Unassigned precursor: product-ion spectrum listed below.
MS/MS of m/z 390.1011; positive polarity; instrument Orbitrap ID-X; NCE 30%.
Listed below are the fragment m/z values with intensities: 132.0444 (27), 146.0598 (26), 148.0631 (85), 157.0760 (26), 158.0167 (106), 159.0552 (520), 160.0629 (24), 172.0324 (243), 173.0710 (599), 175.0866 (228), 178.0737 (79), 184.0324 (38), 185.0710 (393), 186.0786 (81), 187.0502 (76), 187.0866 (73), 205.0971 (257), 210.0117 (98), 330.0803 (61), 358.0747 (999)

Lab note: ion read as [M+H]+, so M = 390.1011 - 1.0073 = 389.0938 Da.
Note: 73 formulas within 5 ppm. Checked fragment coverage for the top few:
C18H17FN3O4P -0.6 ppm, 100%
C17H13F2N5O4 +0.7 ppm, 100%
C19H17ClFN3O3 -1.1 ppm, 100%
C14H14F3N5O5 -2.3 ppm, 100%
Spectrum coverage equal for C19H17ClFN3O3 and C17H13F2N5O4. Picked C19H17ClFN3O3, -1.1 ppm, RDBE 12.
Fragment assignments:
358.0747 C18H14ClFN3O2+, loss of methanol (CH4O)
210.0117 C10H6ClFNO+, loss of C9H12N2O2
205.0971 C11H13N2O2+, loss of C8H5ClFNO
185.0710 C11H9N2O+, loss of C8H9ClFNO2
175.0866 C10H11N2O+, loss of C9H7ClFNO2
173.0710 C10H9N2O+, loss of C9H9ClFNO2
172.0324 C8H8ClFN+, loss of C11H10N2O3
159.0552 C9H7N2O+, loss of C10H11ClFNO2
158.0167 C7H6ClFN+, loss of C12H12N2O3
Product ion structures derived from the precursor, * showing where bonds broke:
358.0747 *Cc1nc2cc(NC3CCN(c4ccc(F)c(Cl)c4)C3=O)ccc2o1
210.0117 *C1CCN(c2ccc(F)c(Cl)c2)C1=O
205.0971 *CC(*)Nc1ccc2oc(COC)nc2c1
172.0324 *CCN(*)c1ccc(F)c(Cl)c1
The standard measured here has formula C19H17ClFN3O3 and structure COCc1nc2cc(NC3CCN(c4ccc(F)c(Cl)c4)C3=O)ccc2o1.
